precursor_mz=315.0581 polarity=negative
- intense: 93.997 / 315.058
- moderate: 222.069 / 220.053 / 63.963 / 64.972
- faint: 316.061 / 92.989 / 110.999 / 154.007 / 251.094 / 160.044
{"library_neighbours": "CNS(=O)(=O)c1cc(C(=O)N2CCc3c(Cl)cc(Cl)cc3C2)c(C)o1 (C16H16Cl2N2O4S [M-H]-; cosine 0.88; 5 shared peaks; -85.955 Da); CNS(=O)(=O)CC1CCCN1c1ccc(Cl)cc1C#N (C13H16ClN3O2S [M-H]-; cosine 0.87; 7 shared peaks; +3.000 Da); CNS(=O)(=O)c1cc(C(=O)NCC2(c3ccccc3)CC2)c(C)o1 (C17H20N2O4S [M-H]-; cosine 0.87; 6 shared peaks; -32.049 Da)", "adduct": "[M-H]-", "formula": "C13H17ClN2O3S", "fragments": "222.069 C12H13ClNO-; 220.053 C12H11ClNO-; 93.997 CH4NO2S-; 64.972 HO2S-; 63.963 O2S-", "smiles": "CNS(=O)(=O)CC1CCCN1C(=O)c1cccc(Cl)c1", "instrument": "Bruker timsTOF Pro 2", "collision_energy": "stepped 20/40/60 eV", "ccs": "170.5"}
